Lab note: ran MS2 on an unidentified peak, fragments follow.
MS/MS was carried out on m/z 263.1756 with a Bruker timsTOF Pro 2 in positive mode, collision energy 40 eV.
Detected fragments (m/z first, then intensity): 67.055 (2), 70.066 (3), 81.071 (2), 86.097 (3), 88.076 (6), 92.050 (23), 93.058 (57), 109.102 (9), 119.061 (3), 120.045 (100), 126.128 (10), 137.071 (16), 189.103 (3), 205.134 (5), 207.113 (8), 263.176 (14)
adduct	[M+H]+
formula	C15H22N2O2
smiles	CC1(C)CC(NC(=O)Cc2cccnc2)C(C)(C)O1
